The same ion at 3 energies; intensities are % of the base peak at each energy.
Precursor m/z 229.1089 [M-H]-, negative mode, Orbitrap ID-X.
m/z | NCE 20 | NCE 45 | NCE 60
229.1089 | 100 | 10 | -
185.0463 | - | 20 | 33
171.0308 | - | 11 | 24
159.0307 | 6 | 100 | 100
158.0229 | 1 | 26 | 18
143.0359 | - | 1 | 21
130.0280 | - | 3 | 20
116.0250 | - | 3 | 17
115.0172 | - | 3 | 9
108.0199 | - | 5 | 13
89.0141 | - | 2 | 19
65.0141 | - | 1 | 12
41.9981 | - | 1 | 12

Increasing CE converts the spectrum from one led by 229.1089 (C12H13N4O-) to one led by 159.0307 (C7H3N4O-).
Question: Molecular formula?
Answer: C12H14N4O
Question: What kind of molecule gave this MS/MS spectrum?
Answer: Organoheterocyclic compounds > Imidazopyrazines
Question: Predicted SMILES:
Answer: [nH]1c(=O)n(C(CC)CC)c2nc(C#C)cnc12
Question: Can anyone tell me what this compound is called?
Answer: Tirasemtiv
